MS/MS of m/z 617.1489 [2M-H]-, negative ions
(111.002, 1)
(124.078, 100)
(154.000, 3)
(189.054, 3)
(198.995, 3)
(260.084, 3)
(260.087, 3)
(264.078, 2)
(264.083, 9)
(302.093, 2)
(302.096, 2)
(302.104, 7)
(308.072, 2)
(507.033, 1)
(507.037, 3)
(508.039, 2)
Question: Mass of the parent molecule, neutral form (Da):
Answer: 309.0783
Question: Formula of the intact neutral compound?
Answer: C13H15N3O4S
Question: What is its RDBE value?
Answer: 8
Question: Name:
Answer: 2-{[(5-tert-butyl-1,2-oxazol-3-yl)formamido]methyl}-1,3-thiazole-4-carboxylic acid
Question: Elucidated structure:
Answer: CC(C)(C)c1cc(C(=O)NCc2nc(C(=O)O)cs2)no1
Question: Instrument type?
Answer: Bruker timsTOF Pro 2
Question: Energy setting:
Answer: 40 eV
Question: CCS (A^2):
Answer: 236.0
